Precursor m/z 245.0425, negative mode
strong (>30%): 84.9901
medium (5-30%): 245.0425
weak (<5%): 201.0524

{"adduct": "[M-H]-", "formula": "C11H9F3O3", "fragments": "84.9901 CF3O-", "rdbe": "6", "smiles": "O=C(O)C1(c2cccc(OC(F)(F)F)c2)CC1", "instrument": "Orbitrap ID-X", "collision_energy": "NCE 15/20/60 merged"}
